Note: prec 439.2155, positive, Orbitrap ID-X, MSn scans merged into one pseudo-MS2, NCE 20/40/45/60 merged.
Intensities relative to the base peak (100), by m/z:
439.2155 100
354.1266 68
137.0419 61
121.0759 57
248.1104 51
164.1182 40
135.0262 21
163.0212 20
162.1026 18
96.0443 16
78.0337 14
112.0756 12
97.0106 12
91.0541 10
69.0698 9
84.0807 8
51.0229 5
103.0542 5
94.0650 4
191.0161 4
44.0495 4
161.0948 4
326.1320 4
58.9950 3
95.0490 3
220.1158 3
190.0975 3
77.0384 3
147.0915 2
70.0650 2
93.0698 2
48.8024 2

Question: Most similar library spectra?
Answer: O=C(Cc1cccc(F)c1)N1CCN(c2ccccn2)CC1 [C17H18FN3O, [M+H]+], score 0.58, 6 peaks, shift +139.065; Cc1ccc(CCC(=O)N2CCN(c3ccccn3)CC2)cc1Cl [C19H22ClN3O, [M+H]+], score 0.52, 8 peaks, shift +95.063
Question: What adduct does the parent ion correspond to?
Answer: [M+H]+
Question: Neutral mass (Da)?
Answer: 438.2089
Question: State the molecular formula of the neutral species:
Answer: C24H30N4O2S
Question: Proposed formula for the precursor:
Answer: C24H31N4O2S+
Question: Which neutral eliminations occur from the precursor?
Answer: C5H11N (piperidine) to 354.1266
Question: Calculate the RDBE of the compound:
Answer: 12
Question: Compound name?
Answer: 1-[2-(PIPERIDINE-1-CARBONYL)-4,5,6,7-TETRAHYDRO-1-BENZOTHIOPHENE-5-CARBONYL]-4-(PYRIDIN-2-YL)PIPERAZINE
Question: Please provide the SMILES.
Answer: O=C(c1cc2c(s1)CCC(C(=O)N1CCN(c3ccccn3)CC1)C2)N1CCCCC1
